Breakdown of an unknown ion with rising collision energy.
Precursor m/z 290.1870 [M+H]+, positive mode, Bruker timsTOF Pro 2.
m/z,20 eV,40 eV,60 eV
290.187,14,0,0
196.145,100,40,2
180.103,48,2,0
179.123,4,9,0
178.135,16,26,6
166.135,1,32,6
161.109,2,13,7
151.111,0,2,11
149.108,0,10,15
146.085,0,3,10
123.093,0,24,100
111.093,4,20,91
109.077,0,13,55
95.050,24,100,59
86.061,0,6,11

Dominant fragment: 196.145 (C10H18N3O+) at low energy, 123.093 (C7H11N2+) at high energy.
{"fragments": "196.145 C10H18N3O+, 180.103 C10H14NO2+, 178.135 C10H16N3+, 166.135 C9H16N3+, 161.109 C10H13N2+, 149.108 C9H13N2+, 123.093 C7H11N2+, 111.093 C6H11N2+", "formula": "C16H23N3O2", "smiles": "Cc1nn(C)c(C)c1C1OCCC1NC(=O)C=C1CCC1"}
